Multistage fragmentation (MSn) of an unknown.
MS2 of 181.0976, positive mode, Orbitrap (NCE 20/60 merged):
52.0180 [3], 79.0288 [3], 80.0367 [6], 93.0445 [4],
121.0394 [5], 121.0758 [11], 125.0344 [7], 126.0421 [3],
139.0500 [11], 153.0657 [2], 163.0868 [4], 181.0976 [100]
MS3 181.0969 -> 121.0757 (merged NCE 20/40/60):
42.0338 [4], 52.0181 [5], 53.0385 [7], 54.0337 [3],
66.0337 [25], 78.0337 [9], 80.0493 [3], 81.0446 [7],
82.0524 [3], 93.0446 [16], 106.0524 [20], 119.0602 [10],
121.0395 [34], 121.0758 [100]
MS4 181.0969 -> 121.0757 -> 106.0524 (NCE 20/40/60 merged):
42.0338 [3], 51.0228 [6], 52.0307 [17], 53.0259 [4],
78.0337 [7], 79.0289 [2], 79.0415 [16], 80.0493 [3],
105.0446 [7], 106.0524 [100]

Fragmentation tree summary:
C9H13N2O2+ -(C2H4O2)-> C7H9N2+ -(CH3)-> C6H6N2+
Ion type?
[M+H]+
Determine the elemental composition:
C9H12N2O2
Structure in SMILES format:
CC1CCCc2nc(C(=O)O)cn21
